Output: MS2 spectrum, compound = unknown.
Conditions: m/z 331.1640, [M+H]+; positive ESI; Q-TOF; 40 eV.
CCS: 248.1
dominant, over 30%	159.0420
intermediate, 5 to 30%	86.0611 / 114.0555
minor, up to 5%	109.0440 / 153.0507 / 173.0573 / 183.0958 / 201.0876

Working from [M+H]+: M = 331.1640 - 1.0073 = 330.1567 Da.
45 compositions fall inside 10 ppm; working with C16H21F3N2O2 (+3.7 ppm; RDBE 6).
Top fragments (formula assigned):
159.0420 C8H6F3+, loss of C8H16N2O2
114.0555 C5H8NO2+, loss of C11H14F3N
86.0611 C4H8NO+, loss of C12H14F3NO
Substructure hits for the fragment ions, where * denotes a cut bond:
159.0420 *C(*)c1cccc(C(F)(F)F)c1
114.0555 *C(=O)C(C)CC(N)=O
86.0611 *C(C)CC(N)=O
Result: 2-methyl-N-{2-methyl-1-[3-(trifluoromethyl)phenyl]propyl}butanediamide | C16H21F3N2O2 | CC(CC(N)=O)C(=O)NC(c1cccc(C(F)(F)F)c1)C(C)C
